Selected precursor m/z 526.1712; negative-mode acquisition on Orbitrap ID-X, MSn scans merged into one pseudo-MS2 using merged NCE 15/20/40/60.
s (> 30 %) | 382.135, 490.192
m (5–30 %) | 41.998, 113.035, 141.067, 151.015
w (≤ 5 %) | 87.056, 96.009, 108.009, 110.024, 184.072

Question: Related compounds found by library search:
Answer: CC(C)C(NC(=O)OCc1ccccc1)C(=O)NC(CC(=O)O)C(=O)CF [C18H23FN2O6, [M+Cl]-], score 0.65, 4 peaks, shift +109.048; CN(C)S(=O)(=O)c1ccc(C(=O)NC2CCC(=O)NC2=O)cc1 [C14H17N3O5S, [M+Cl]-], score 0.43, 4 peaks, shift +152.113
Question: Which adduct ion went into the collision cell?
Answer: [M+Cl]-
Question: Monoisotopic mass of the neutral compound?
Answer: 491.2016
Question: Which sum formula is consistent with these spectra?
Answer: C22H29N5O8
Question: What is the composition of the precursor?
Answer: C22H29ClN5O8-
Question: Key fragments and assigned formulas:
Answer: 490.192 C22H28N5O8-, 382.135 C15H20N5O7-, 41.998 CNO-
Question: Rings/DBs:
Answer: 11
Question: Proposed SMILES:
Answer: O=C(NC(C)C(=O)NN(CC(N)=O)C(=O)C=CC(=O)OCC)C(C)NC(=O)OCc1ccccc1
